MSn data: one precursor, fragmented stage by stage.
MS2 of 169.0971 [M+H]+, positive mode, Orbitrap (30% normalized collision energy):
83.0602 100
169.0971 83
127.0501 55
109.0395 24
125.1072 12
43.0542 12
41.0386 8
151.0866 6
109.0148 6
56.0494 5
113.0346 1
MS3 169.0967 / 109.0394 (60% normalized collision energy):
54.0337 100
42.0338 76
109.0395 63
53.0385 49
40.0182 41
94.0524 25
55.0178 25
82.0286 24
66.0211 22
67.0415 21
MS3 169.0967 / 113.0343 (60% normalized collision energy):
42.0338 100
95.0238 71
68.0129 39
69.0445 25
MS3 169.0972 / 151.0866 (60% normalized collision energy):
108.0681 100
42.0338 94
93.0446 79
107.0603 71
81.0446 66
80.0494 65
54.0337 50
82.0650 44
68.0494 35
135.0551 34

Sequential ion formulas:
C8H13N2O2+, minus C3H8O gives C5H5N2O+
C8H13N2O2+, minus C4H8 gives C4H5N2O2+
C8H13N2O2+, minus H2O gives C8H11N2O+
Composition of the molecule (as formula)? C8H12N2O2. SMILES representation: CC(C)c1c(C(=O)O)cnn1C.
